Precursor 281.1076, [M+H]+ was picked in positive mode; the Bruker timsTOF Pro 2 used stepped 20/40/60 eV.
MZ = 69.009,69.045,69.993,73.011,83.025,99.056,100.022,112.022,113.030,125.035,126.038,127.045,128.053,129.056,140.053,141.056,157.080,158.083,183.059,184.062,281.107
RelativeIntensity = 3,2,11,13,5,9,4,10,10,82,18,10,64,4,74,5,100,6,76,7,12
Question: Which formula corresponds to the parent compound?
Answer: C12H16N4O2S
Question: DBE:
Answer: 7
Question: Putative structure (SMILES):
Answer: Cc1cc(NC(=O)NCC(C)c2ncc(C)s2)no1
Question: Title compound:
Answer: 3-(5-methyl-1,2-oxazol-3-yl)-1-[2-(5-methyl-1,3-thiazol-2-yl)propyl]urea
